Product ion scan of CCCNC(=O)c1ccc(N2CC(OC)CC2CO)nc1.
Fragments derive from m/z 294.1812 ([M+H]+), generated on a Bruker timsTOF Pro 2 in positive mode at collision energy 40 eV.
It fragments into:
204.113 = 100% C11H14N3O+; 244.145 = 94% C14H18N3O+; 218.129 = 50% C12H16N3O+; 276.171 = 35% C15H22N3O2+; 262.155 = 34% C14H20N3O2+; 147.056 = 32% C8H7N2O+; 202.098 = 30% C11H12N3O+; 187.086 = 30% C11H11N2O+; 206.128 = 30% C11H16N3O+; 159.092 = 28% C10H11N2+;
121.040 = 22% C6H5N2O+; 192.114 = 21% C10H14N3O+; 158.084 = 16% C10H10N2+; 133.077 = 15% C8H9N2+
CCS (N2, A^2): 174.9
